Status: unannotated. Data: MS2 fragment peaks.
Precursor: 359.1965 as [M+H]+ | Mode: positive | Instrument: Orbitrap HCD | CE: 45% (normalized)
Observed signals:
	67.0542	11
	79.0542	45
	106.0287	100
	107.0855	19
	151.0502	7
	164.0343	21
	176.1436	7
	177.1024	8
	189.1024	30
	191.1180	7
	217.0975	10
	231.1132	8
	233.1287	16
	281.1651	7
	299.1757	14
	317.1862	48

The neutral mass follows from [M+H]+ as 359.1965 - 1.0073 = 358.1892 Da.
Mass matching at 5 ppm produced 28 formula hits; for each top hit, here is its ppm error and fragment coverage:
C20H26N2O4 -0.1 ppm, 100%
C14H27N6O3P +2.8 ppm, 95%
C13H23FN8O3 +4.2 ppm, 95%
Preferred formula C20H26N2O4 -- -0.1 ppm, RDBE 9, strongest fragment support.
Diagnostic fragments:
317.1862 C18H25N2O3+, loss of C2H2O
233.1287 C13H17N2O2+, loss of C7H10O2
189.1024 C11H13N2O+, loss of C9H14O3
164.0343 C8H6NO3+, loss of C12H21NO
107.0855 C8H11+, loss of C12H16N2O4
106.0287 C6H4NO+, loss of C14H23NO3
79.0542 C6H7+, loss of C14H20N2O4
Fragment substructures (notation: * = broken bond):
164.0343 *C(=O)c1cc(C(=O)OC)ccn1
107.0855 *CC1(*)CC2CCC1C2
79.0542 *CC1CCC(*)C1
ID: COC(=O)c1ccnc(C(=O)N2CC(C)(C)OC3(CC4CCC3C4)C2)c1  FORMULA: C20H26N2O4
